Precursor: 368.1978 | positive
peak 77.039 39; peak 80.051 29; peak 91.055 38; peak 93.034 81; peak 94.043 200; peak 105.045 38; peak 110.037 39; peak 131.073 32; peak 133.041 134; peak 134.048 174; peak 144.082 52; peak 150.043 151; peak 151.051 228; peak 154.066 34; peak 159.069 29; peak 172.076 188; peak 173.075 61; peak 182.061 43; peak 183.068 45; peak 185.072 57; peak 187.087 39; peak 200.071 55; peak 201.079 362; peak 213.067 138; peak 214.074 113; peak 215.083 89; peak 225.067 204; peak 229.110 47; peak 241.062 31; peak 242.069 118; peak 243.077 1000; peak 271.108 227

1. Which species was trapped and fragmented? [M+H]+
2. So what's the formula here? C21H25N3O3
3. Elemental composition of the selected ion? C21H26N3O3+
4. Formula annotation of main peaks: 243.077 C13H11N2O3+; 201.079 C12H11NO2+; 151.051 C7H7N2O2+
5. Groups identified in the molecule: urea; benzene ring; pyridine; piperidine
6. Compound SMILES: C(NC(=O)N1CCC2CC2C1)c1ccnc(Oc2ccc(OCC)cc2)c1
7. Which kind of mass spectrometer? Bruker timsTOF Pro 2
8. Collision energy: 60 eV
9. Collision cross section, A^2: 193.9
